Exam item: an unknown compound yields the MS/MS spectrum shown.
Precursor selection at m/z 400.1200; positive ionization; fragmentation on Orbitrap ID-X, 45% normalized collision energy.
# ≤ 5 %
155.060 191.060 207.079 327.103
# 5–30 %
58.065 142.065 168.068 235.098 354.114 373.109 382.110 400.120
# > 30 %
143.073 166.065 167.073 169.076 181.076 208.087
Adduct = [M+H]+
Formula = C22H14FN5O2
Smiles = O=C(O)c1ccc(-c2cnc3ncc(Cc4ccc5ncccc5c4)n3n2)cc1F
